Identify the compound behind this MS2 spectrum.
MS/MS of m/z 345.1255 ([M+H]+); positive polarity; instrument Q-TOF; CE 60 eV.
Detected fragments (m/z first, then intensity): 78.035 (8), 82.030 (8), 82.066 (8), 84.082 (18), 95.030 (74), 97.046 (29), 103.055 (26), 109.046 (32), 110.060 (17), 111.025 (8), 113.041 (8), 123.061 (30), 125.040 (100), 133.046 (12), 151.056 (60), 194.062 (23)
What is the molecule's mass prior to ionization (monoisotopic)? 344.1172
Formula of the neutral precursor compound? C18H17FN2O4
Sum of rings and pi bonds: 11
Which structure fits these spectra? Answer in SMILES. O=C(O)c1ccc(C(=O)N2CCC(Oc3ccc(F)cc3)CC2)cn1
